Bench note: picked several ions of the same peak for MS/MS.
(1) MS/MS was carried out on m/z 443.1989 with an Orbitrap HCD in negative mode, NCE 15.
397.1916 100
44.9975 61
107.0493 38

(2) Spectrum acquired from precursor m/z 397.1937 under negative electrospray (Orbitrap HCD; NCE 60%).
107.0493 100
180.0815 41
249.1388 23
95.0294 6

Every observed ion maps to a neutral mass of 398.2007 from 443.1989 as [M+HCOO]-; 398.2010 from 397.1937 as [M-H]-.
FORMULA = C23H27FN2O3
NAME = N-[(3-FLUOROPHENYL)METHYL]-3-METHYL-1-[2-(3-METHYLPHENOXY)ACETYL]PIPERIDINE-3-CARBOXAMIDE
SMILES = Cc1cccc(OCC(=O)N2CCCC(C)(C(=O)NCc3cccc(F)c3)C2)c1
